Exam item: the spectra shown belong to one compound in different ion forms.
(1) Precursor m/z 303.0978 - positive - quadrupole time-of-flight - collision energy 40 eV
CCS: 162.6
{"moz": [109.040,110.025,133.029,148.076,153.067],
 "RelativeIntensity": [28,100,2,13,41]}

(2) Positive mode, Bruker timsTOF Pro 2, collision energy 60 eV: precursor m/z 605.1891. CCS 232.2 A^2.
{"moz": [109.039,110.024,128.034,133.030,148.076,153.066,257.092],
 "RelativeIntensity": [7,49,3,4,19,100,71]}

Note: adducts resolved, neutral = 302.0905 from 303.0978 as [M+H]+, 302.0909 from 605.1891 as [2M+H]+.
- Give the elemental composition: C15H14N2O5
- Write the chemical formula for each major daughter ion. from the [2M+H]+ precursor, 257.092 C14H13N2O3+; 153.066 C7H9N2O2+; 148.076 C9H10NO+; 110.024 C5H4NO2+; 109.039 C5H5N2O+
- Resolved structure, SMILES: Cc1ocnc1C(=O)N1CCOc2ccccc2C1C(=O)O
- What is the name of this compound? 4-(5-methyl-1,3-oxazole-4-carbonyl)-2,3,4,5-tetrahydro-1,4-benzoxazepine-5-carboxylic acid
